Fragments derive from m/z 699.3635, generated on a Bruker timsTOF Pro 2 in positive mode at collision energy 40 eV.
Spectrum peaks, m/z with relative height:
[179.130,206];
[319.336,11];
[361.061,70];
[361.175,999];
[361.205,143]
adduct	[2M+Na]+
neutral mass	338.1855
formula	C18H22N6O
fragments	361.175 C18H22N6NaO+; 179.130 C9H15N4+
smiles	Cc1cccc(-c2noc(CN3CCCC(Cn4cncn4)C3)n2)c1
name	1-{[3-(3-methylphenyl)-1,2,4-oxadiazol-5-yl]methyl}-3-[(1H-1,2,4-triazol-1-yl)methyl]piperidine
